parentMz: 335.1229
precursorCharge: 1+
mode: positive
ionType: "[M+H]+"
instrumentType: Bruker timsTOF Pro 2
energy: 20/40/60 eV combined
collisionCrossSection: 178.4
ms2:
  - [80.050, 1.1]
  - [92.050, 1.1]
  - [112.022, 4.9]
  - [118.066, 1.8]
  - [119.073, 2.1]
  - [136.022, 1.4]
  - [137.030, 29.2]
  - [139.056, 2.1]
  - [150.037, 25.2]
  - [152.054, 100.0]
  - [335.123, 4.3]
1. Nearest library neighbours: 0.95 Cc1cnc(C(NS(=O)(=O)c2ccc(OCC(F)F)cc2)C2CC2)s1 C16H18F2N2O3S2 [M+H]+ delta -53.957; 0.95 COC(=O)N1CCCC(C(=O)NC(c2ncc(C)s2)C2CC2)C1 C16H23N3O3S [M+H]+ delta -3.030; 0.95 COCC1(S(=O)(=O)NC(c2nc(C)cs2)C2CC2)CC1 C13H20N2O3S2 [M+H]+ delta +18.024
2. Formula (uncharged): C17H19FN2O2S
3. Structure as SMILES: COc1ccc(CC(=O)NC(c2nc(C)cs2)C2CC2)cc1F
4. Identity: N-[cyclopropyl(4-methyl-1,3-thiazol-2-yl)methyl]-2-(3-fluoro-4-methoxyphenyl)acetamide
